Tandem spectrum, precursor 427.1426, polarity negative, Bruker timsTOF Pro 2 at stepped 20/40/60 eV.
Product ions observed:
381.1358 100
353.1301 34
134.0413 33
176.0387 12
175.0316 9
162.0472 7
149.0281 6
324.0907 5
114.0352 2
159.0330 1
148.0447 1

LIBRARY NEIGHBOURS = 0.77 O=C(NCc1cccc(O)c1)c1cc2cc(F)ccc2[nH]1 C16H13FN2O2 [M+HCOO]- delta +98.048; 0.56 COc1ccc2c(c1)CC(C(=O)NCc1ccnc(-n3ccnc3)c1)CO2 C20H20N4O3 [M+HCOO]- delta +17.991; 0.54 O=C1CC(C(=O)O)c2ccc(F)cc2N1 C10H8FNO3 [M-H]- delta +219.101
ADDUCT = [M+HCOO]-
FORMULA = C20H19FN4O3
SMILES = CCOc1ccc2c(c1)C(NC(=O)c1cn(-c3ccc(F)cc3)nn1)CCO2
NAME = N-(6-ethoxy-3,4-dihydro-2H-1-benzopyran-4-yl)-1-(4-fluorophenyl)-1H-1,2,3-triazole-4-carboxamide
